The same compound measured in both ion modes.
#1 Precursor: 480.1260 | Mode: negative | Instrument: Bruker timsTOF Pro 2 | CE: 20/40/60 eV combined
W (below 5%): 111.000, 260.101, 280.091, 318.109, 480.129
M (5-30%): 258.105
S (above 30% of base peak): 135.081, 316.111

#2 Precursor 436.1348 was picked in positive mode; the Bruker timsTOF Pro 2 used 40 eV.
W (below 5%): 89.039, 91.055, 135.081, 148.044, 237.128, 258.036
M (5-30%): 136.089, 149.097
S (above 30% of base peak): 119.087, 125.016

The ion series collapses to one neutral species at 435.1278 from 480.1260 as [M+HCOO]-; 435.1275 from 436.1348 as [M+H]+.
{"formula": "C22H26ClNO4S", "fragments": "from the [M+H]+ precursor, 149.097 C10H13O+, 135.081 C9H11O+, 125.016 C7H6Cl+, 119.087 C9H11+, 91.055 C7H7+", "smiles": "Cc1cc(C)c(OCC(=O)N(Cc2cccc(Cl)c2)C2CCS(=O)(=O)C2)c(C)c1", "name": "N-[(3-chlorophenyl)methyl]-N-(1,1-dioxo-1lambda6-thiolan-3-yl)-2-(2,4,6-trimethylphenoxy)acetamide"}
